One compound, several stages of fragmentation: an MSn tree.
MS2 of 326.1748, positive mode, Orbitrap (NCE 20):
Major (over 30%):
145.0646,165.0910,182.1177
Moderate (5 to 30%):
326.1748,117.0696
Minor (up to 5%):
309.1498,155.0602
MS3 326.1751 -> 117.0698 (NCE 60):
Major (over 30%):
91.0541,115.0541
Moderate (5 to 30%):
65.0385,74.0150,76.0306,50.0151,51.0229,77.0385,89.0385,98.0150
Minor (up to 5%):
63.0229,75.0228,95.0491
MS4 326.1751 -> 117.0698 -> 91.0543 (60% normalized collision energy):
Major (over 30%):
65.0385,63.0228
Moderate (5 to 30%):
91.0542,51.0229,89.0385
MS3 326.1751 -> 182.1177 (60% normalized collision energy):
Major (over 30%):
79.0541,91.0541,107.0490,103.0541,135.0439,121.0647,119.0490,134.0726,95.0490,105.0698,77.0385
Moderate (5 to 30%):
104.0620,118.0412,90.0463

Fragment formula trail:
C20H24NO3+ -(C11H15NO3)-> C9H9+ -(C2H2)-> C7H7+
C20H24NO3+ -(C10H8O)-> C10H16NO2+
1. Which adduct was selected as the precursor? [M+H]+
2. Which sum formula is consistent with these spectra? C20H23NO3
3. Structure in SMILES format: COc1ccc(CCNC(=O)C2CC2c2ccccc2)cc1OC
